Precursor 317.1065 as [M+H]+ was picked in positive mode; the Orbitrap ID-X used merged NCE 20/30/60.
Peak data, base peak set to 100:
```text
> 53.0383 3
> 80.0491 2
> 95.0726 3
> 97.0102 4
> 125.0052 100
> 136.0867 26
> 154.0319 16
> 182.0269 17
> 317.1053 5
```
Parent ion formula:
C15H17N4O2S+
Formula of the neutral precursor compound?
C15H16N4O2S
Any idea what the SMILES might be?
s1ccc(C)c1C(=O)NCc1nc(-c2cccn2CC)no1
